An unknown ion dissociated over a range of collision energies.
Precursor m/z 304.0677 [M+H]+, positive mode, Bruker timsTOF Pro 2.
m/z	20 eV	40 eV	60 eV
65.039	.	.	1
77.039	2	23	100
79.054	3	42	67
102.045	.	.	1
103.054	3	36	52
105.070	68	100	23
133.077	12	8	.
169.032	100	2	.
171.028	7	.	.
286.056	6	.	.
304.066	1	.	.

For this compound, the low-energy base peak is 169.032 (C8H9O2S+) and the high-energy base peak is 77.039 (C6H5+).
{"fragments": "169.032 C8H9O2S+; 105.070 C8H9+; 103.054 C8H7+; 79.054 C6H7+; 77.039 C6H5+", "formula": "C12H17NO4S2", "smiles": "CCc1ccc(S(=O)(=O)NC2CCS(=O)(=O)C2)cc1", "name": "N-(1,1-dioxo-1lambda6-thiolan-3-yl)-4-ethylbenzene-1-sulfonamide"}
